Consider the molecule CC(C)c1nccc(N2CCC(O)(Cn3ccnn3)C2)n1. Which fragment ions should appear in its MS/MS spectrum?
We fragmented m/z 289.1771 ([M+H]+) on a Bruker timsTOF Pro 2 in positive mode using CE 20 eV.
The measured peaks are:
S (over 30%): 204.150 [C12H18N3+] / 289.178 [C14H21N6O+]
M (5 to 30%): 164.119 [C9H14N3+] / 220.146 [C12H18N3O+] / 221.153 / 261.172
W (up to 5%): 150.104 [C8H12N3+] / 151.111 / 178.135 [C10H16N3+] / 206.130 [C11H16N3O+]
